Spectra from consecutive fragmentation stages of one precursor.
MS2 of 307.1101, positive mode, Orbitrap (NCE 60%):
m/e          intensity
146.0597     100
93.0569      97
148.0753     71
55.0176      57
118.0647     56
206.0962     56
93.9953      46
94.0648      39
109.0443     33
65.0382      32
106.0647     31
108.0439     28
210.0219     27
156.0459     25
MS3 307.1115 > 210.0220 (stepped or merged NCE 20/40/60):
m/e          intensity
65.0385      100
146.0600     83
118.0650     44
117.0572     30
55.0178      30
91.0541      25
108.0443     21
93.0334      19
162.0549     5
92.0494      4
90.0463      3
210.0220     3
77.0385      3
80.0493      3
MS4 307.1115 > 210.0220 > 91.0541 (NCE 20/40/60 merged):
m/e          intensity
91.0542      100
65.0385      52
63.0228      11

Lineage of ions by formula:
C15H19N2O3S+ -(C6H11N)-> C9H8NO3S+ -(C2HNO3S)-> C7H7+
Which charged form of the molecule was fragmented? [M+H]+
Suggest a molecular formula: C15H18N2O3S
Any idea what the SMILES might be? c1cc(S(=O)(=O)NC)ccc1NC(=O)C1CC2C=CC1C2
